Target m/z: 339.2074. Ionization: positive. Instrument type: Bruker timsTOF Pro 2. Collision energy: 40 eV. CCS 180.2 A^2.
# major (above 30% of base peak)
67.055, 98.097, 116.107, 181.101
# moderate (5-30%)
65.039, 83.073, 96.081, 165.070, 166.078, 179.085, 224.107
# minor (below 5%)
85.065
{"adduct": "[M+H]+", "formula": "C21H26N2O2", "smiles": "CN(CC1CC(O)C1)C(=O)NCCc1cccc(-c2ccccc2)c1"}
